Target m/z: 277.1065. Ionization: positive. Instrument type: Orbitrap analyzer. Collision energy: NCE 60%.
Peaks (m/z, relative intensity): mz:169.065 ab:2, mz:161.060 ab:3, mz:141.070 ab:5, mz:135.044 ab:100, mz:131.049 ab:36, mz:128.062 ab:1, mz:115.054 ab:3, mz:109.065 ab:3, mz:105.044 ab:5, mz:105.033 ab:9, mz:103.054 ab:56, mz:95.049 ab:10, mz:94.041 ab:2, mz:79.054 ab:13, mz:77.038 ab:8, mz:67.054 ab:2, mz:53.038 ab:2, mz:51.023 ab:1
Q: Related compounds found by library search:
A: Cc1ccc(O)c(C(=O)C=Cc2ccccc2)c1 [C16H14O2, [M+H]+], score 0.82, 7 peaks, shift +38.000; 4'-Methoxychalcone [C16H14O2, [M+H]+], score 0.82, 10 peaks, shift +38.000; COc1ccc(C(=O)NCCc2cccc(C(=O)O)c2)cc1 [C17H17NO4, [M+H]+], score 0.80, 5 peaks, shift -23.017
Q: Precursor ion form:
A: [M+H]+
Q: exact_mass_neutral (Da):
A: 276.0998
Q: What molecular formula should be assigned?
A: C15H16O5
Q: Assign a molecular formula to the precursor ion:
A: C15H17O5+
Q: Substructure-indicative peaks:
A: 135.044 = methylenedioxybenzyl or methoxybenzoyl; 77.038 = phenyl
Q: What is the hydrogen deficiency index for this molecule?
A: 8
Q: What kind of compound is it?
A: Phenylpropanoids and polyketides / Kavalactones
Q: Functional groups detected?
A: lactone, methoxy, benzene ring
Q: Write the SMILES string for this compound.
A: COC1=CC(=O)OC(CCc2ccc3c(c2)OCO3)C1
Q: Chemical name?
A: Dihydromethysticin
Q: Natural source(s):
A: Piper methysticum, Piper majusculum, Piper peltatum and others
